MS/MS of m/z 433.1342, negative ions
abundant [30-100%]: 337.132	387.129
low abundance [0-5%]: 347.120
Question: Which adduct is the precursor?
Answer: [M+HCOO]-
Question: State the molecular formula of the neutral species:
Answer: C18H23ClF2N2O3
Question: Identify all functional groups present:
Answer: amide; tertiary amine; benzene ring; morpholine; aryl chloride
Question: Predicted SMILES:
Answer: C(F)(F)Oc1ccc(Cl)cc1CNC(=O)C1COCCN1C1CCCC1
Question: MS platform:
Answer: Bruker timsTOF Pro 2
Question: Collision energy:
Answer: 20 eV
Question: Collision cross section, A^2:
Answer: 193.2
